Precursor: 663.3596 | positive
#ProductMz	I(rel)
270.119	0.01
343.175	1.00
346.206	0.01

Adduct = [2M+Na]+
Formula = C16H24N4O3
Instrument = Bruker timsTOF Pro 2
Collision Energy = 40 eV
Ccs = 250.4
